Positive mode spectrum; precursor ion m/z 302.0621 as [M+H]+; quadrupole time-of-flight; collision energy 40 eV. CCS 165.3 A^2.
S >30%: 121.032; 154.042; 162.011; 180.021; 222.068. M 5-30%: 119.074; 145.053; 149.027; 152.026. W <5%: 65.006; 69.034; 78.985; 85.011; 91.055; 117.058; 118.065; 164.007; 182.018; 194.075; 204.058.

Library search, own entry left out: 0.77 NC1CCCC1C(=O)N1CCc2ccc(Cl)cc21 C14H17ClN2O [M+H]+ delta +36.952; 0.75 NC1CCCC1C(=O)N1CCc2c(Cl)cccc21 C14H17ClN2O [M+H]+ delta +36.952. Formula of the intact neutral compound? C13H16ClNO3S. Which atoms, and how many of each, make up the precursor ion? C13H17ClNO3S+. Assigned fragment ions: 222.068 C12H13ClNO+, 180.021 C9H7ClNO+, 162.011 C9H5ClN+, 154.042 C8H9ClN+, 121.032 C4H9O2S+. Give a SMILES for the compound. CS(=O)(=O)CCCC(=O)N1CCc2c(Cl)cccc21.
